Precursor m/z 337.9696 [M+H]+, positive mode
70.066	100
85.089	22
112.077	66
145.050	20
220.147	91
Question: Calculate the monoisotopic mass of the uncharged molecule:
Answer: 336.9620
Question: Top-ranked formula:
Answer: C10H12BrNO5S
Question: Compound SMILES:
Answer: CCN(C1CC1)S(=O)(=O)c1cc(C(=O)O)oc1Br
Question: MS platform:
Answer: Bruker timsTOF Pro 2
Question: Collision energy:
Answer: 40 eV
Question: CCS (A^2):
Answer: 158.3
